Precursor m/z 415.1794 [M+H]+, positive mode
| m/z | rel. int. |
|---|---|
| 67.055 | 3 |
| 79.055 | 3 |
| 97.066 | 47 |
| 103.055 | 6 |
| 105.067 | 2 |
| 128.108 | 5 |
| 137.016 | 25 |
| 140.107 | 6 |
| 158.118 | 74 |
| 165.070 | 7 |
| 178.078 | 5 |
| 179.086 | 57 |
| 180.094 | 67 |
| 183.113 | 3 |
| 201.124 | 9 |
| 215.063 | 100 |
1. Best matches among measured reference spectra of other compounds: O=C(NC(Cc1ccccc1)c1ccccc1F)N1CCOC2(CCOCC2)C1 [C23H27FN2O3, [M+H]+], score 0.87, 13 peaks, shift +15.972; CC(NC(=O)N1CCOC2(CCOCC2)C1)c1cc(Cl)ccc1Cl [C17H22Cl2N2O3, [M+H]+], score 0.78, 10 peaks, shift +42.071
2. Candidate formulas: C19H28F2N4S2 (-0.5 ppm), C16H33Cl2N4O2P (+0.7 ppm), C23H27ClN2O3 (+2.7 ppm), C16H21F3N8O2 (-4.4 ppm), C13H28Cl2F4N6 (+7.9 ppm); 142 CHNOPSFCl formulas within 10 ppm
3. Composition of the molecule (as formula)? C23H27ClN2O3
4. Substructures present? urea; benzene ring; morpholine; aryl chloride
5. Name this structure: N-[2-(2-chlorophenyl)-1-phenylethyl]-1,9-dioxa-4-azaspiro[5.5]undecane-4-carboxamide
6. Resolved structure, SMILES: O=C(NC(Cc1ccccc1Cl)c1ccccc1)N1CCOC2(CCOCC2)C1
7. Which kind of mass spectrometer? Bruker timsTOF Pro 2
8. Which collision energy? 40 eV
9. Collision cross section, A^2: 194.9
